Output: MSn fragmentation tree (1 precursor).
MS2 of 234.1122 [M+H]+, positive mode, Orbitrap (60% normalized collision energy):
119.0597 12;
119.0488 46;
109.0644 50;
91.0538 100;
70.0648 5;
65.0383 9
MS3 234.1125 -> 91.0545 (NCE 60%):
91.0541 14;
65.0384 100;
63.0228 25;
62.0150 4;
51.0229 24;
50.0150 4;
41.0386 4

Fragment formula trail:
C13H16NO3+ -(C6H9NO3)-> C7H7+
Formula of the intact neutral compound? C13H15NO3. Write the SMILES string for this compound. Cc1cccc(C(=O)N2CCCC2C(=O)O)c1.
